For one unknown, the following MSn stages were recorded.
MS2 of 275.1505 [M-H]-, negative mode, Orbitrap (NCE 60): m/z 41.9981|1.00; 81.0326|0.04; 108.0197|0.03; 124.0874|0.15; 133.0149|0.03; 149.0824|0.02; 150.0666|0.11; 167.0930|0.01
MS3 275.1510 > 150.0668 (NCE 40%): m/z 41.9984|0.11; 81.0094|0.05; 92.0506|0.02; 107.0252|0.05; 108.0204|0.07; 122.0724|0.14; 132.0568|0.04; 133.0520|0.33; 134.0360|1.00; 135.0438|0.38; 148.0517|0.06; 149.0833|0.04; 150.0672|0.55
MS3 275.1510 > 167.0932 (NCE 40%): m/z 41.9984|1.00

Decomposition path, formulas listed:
C14H19N4O2- -(C7H11NO)-> C7H8N3O-
C14H19N4O2- -(C7H8O)-> C7H11N4O-
Question: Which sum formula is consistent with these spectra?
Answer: C14H20N4O2
Question: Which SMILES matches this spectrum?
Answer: CC#CCCCC(=O)Nc1c(C(N)=O)n[nH]c1C(C)C
